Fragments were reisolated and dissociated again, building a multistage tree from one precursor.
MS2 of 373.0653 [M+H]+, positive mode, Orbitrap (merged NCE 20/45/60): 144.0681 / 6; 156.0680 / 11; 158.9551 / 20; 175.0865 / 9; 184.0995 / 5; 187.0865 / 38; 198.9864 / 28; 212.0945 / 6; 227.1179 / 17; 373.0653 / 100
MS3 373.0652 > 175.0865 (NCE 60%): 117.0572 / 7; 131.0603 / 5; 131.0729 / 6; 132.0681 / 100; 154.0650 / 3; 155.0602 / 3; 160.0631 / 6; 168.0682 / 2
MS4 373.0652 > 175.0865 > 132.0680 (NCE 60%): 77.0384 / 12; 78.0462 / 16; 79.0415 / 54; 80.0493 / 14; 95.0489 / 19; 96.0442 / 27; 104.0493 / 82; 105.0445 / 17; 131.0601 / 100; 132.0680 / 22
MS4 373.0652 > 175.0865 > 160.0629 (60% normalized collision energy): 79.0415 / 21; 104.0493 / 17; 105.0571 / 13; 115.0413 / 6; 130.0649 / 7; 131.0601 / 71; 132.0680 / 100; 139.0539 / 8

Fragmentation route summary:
C17H18BrN4O+ -(C7H7BrN2)-> C10H11N2O+ -(C2H3O)-> C8H8N2+
C17H18BrN4O+ -(C7H7BrN2)-> C10H11N2O+ -(CH3)-> C9H8N2O+
1. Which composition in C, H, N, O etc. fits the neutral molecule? C17H17BrN4O
2. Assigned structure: c1c(OC)ccc2nccc(N3CC(Cn4cc(Br)cn4)C3)c12
